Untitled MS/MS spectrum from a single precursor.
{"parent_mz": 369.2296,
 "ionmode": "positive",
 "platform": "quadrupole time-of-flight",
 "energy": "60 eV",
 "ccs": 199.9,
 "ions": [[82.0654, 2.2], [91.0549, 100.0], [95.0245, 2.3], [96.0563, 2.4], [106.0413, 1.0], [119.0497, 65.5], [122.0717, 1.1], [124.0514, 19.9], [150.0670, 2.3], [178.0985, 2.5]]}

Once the [M+H]+ adduct is accounted for, M = 369.2296 - 1.0073 = 368.2223 Da.
For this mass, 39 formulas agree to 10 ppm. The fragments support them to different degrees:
C18H29FN4O3 -0.1 ppm, 100%
C14H28N10S +1.1 ppm, 100%
C21H28N4O2 +3.0 ppm, 100%
C16H29ClN8 +5.3 ppm, 100%
Fragment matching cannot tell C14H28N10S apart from C21H28N4O2; the correct formula is C21H28N4O2 (+3.0 ppm, RDBE 10).
Peak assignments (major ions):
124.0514 C5H6N3O+, loss of C16H23NO
119.0497 C8H7O+, loss of C13H22N4O
91.0549 C7H7+, loss of C14H22N4O2
Bond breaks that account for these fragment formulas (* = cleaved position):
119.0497 *C(=O)c1ccccc1C
91.0549 *c1ccccc1C
We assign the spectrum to 2-methyl-N-{1-[6-(2-methylpropoxy)pyrazin-2-yl]piperidin-4-yl}benzamide, formula C21H28N4O2, SMILES Cc1ccccc1C(=O)NC1CCN(c2cncc(OCC(C)C)n2)CC1.
